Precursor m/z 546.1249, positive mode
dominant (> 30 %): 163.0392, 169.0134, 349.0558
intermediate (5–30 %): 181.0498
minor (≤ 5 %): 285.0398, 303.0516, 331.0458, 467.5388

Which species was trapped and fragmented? [M+NH4]+. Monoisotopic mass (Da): 528.0904. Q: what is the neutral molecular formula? C25H20O13. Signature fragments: 163.0392 = caffeoyl acylium. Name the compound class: Organic acids and derivatives > Carboxylic acids and derivatives > Tetracarboxylic acids and derivatives. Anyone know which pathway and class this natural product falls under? Shikimates and Phenylpropanoids > Phenylpropanoids (C6-C3). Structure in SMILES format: O=C(C=Cc1ccc(O)c(O)c1)OC1C=C(C(=O)O)OC(C(=O)O)C1OC(=O)C=Cc1ccc(O)c(O)c1. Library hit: (2S,3R,4R)-3,4-bis[[(E)-3-(3,4-dihydroxyphenyl)prop-2-enoyl]oxy]-3,4-dihydro-2H-pyran-2,6-dicarboxylic acid. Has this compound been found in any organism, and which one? Ipomoea batatas. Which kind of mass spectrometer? Orbitrap ID-X. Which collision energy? 20% (normalized).
